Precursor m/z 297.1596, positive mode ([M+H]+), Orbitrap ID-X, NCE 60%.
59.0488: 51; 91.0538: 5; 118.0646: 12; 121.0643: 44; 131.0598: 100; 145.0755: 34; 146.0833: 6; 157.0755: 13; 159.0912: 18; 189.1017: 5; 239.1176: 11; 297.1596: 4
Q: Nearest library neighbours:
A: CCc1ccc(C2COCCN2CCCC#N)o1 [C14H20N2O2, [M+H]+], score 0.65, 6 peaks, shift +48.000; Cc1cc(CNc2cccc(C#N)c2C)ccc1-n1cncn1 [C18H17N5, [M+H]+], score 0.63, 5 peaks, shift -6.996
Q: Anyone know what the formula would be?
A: C18H20N2O2
Q: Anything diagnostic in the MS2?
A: 121.0643 = methoxybenzyl, 91.0538 = benzyl/tropylium
Q: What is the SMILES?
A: COCCn1c(Cc2ccc(OC)cc2)nc2ccccc21
